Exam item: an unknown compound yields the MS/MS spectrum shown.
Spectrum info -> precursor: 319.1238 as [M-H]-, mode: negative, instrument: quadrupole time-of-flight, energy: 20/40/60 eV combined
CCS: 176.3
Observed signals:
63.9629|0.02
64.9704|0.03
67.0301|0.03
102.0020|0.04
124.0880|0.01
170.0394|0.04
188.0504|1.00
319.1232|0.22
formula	C15H20N4O2S
smiles	O=S(=O)(NCCCn1cccn1)N1CCc2ccccc2C1
